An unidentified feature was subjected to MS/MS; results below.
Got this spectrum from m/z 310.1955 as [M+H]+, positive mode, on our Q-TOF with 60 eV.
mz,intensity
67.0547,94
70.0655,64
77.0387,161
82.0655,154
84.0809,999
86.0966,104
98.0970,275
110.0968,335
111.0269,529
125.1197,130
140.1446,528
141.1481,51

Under [M+H]+, neutral M equals 310.1955 - 1.0073 = 309.1882 Da.
10 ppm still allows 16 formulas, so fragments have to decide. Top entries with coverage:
C16H27N3OS +2.4 ppm, 99%
C21H24FN -3.4 ppm, 83%
C13H25F2N3O3 +5.9 ppm, 94%
C18H25F2NO -7.1 ppm, 83%
C9H24FN9S +7.4 ppm, 94%
Note: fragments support C16H27N3OS best. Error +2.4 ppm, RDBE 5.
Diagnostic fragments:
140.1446 C9H18N+, loss of C7H10N2OS
125.1197 C8H15N+, loss of C8H13N2OS
111.0269 C6H7S+, loss of C10H21N3O
110.0968 C7H12N+, loss of C9H16N2OS
98.0970 C6H12N+, loss of C10H16N2OS
86.0966 C5H12N+, loss of C11H16N2OS
84.0809 C5H10N+, loss of C11H18N2OS; tetrahydropyridinium (piperidine type)
82.0655 C5H8N+, loss of C11H20N2OS
77.0387 C6H5+, loss of C10H23N3OS
Structure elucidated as CC(C)CN1CCC(NC(=O)NCCc2ccsc2)CC1; its formula is C16H27N3OS.
